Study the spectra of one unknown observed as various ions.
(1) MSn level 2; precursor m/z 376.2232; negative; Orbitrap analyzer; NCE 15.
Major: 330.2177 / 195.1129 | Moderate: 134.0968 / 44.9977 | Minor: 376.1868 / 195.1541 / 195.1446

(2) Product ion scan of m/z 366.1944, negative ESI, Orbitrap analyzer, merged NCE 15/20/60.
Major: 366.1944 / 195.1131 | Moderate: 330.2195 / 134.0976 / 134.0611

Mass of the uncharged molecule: 331.2250 from 376.2232 as [M+HCOO]-, 331.2250 from 366.1944 as [M+Cl]-.
Neutral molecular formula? C19H29N3O2. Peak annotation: from the [M+Cl]- precursor, 330.2195 C19H28N3O2-, 195.1131 C10H15N2O2-, 134.0976 C9H12N-, 134.0611 C8H8NO-. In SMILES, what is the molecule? CC(C)c1ccc(NC(=O)CCC(=O)NCCN2CCCC2)cc1.
